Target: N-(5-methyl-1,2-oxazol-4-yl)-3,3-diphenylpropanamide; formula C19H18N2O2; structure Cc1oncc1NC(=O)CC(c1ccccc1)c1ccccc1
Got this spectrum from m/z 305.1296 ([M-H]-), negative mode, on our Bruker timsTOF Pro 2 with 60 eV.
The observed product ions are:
1) 97.0401,100
2) 109.0398,18
3) 165.0706,25
4) 165.0803,51
Collision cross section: 176.5
